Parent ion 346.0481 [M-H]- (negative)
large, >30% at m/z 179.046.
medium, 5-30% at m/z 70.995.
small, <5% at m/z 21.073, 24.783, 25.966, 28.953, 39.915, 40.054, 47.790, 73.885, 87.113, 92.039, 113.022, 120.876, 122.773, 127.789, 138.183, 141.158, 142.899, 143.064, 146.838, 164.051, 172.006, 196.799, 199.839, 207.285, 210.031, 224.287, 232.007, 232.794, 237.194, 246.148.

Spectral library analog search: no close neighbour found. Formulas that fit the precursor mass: C9H18ClN3O7S (-0.1 ppm), C13H12F3N3O3S (+0.7 ppm), C10H12Cl2FN9 (-6.6 ppm); 107 CHNOPSFCl formulas within 10 ppm. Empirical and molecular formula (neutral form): C13H12F3N3O3S. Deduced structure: Cc1nc(C(F)(F)F)sc1C(=O)NCC(=O)NCc1ccco1. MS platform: Bruker timsTOF Pro 2. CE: 40 eV. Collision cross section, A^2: 182.2.
